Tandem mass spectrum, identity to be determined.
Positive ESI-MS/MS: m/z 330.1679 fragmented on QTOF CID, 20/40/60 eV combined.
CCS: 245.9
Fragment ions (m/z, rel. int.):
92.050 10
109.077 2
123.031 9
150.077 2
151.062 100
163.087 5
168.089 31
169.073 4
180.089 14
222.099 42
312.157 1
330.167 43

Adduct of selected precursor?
[M+H]+
PRECURSOR_FORMULA:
C15H20N7O2+
Assignment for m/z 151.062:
C6H7N4O+
Neutral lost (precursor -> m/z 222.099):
C6H8N2
Proposed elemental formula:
C15H19N7O2
Report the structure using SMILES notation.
O=C(CCNC(=O)c1nc2n(n1)CCCN2)NCc1cccnc1
